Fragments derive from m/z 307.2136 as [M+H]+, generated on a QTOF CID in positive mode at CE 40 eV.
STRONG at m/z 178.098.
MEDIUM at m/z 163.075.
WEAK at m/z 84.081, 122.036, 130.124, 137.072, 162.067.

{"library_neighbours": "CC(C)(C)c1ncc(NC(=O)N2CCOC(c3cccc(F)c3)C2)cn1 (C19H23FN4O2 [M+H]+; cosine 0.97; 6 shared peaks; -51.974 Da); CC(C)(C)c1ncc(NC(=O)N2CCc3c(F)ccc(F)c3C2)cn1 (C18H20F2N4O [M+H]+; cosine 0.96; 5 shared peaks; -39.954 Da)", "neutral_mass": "306.2056", "formula": "C16H26N4O2", "precursor_ion": "C16H27N4O2+", "fragments": "178.098 C9H12N3O+; 162.067 C8H8N3O+; 137.072 C7H9N2O+", "smiles": "CCOCC1CCN(C(=O)Nc2cnc(C(C)(C)C)nc2)C1"}
